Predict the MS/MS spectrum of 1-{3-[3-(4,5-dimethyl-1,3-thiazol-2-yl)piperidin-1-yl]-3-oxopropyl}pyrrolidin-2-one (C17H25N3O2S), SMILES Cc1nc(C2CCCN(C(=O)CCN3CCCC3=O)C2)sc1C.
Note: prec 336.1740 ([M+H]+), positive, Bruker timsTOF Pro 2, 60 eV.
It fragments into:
mz,intensity,formula
70.0656,11,C4H8N+
86.0605,3,C4H8NO+
98.0605,100,C5H8NO+
126.0380,6,C6H8NS+
140.0531,6,C7H10NS+
140.0714,2,C7H10NO2+
164.0533,5,C9H10NS+
165.0611,12,C9H11NS+
168.0846,12,C9H14NS+
180.0849,15,C10H14NS+
